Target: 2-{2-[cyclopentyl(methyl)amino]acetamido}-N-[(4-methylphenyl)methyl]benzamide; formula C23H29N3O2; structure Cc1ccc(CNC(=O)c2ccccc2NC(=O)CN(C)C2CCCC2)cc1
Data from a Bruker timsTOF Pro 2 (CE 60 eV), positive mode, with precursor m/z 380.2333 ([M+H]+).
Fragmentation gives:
strong (>30%): 112.1130
medium (5-30%): 148.0400 120.0454 105.0710 92.0503
weak (<5%): 132.0453 69.0715
Ion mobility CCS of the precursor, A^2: 205.8
